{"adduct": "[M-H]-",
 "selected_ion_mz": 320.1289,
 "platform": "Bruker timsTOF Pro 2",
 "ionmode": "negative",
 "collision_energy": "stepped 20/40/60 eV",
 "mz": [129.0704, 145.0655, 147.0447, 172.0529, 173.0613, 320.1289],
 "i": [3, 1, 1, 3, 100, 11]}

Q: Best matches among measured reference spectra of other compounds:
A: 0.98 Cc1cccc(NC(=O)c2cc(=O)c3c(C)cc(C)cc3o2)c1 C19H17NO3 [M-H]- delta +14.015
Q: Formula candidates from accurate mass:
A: C20H19NO3 (-1.0 ppm), C13H25ClN3O2P (-3.5 ppm), C17H20FNO4 (-4.5 ppm), C10H22F3N3O3S (+8.7 ppm); 39 CHNOPSFCl formulas within 10 ppm
Q: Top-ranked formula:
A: C20H19NO3
Q: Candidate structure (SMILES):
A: N(C(=O)c1cc(=O)c2c(C)cc(C)cc2o1)c1c(C)cccc1C
